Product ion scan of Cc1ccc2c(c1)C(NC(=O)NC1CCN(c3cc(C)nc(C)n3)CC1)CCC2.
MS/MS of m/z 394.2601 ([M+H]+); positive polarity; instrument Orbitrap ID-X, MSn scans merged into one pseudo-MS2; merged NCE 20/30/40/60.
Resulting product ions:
<mz>250.166 233.140 207.160 190.134 145.101 136.087 130.078 129.070 115.054 107.060 105.070 54.034</mz>
<intensity>35 100 22 70 49 54 27 18 18 14 41 14</intensity>
<label>"C12H20N5O+" "C12H17N4O+" "C11H19N4+" "C11H16N3+" "C11H13+" "C7H10N3+" "C10H10+" "C10H9+" "C9H7+" "C6H7N2+" "C8H9+" "C3H4N+"</label>
